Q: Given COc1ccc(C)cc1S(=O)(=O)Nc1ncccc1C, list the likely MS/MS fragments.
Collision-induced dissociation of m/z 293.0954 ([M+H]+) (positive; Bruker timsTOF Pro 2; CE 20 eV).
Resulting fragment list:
No.|m/z|norm. int. (%)|ion
1|91.0554|8.1|C7H7+
2|93.0711|10.6|C7H9+
3|108.0691|4.8|C6H8N2+
4|121.0655|4.5|C8H9O+
5|137.0606|9.5|
6|185.0274|71.6|C8H9O3S+
7|227.1191|2.7|
8|293.0960|100.0|C14H17N2O3S+
